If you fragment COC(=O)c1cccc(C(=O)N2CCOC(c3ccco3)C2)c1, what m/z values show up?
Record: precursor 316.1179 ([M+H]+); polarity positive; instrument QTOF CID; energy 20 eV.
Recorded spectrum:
Peak m/z, int, ion
72.045, 0.031, C3H6NO+
135.045, 0.021, C8H7O2+
136.076, 0.065, C8H10NO+
163.039, 1.000, C9H7O3+
206.081, 0.022, C11H12NO3+
207.066, 0.226, C11H11O4+
229.086, 0.021, 
248.092, 0.036, C13H14NO4+
284.092, 0.144, C16H14NO4+
316.118, 0.231, C17H18NO5+
